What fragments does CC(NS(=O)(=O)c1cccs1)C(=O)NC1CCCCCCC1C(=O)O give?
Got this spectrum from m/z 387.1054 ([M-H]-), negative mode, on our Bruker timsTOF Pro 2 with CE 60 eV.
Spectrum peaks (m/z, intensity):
161.969 100
82.995 89
77.965 24
146.958 19
187.984 7
233.006 5
85.040 5
96.998 2
